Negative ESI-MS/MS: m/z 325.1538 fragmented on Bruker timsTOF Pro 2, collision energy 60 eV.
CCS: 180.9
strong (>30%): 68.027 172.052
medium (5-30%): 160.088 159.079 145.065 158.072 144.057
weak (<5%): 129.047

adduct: [M-H]-
candidate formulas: C14H22F4N2O2 (-2.0 ppm), C15H18N8O (+2.2 ppm), C12H22N8OS (-8.1 ppm); 38 CHNOPSFCl formulas within 10 ppm
formula: C15H18N8O
fragments: 158.072 C9H8N3-, 145.065 C10H9O-, 144.057 C8H6N3-, 68.027 C2H2N3-
groups: amide, benzene ring
smiles: n1(CCCC(=O)Nc2ccc(C)c(-n3nnnc3C)c2)cncn1
